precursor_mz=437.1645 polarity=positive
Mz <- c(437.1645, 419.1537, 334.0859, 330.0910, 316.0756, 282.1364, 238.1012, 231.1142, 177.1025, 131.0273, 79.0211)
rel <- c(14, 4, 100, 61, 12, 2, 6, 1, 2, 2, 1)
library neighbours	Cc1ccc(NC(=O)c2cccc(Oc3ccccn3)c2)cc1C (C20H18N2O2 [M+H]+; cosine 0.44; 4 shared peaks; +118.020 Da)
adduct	[M+H]+
candidate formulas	C23H24N4O3S (+0.7 ppm), C22H29ClN2O3S (-3.5 ppm), C16H21FN10O2S (+4.3 ppm); 108 CHNOPSFCl formulas within 5 ppm
formula	C23H24N4O3S
neutral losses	H2O (water) to 419.1537
rdbe	14
smiles	Cc1ccc(NC(=O)c2cnc(SCC(=O)NCc3ccccc3)n(C)c2=O)cc1C
instrument	Orbitrap ID-X
collision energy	NCE 20
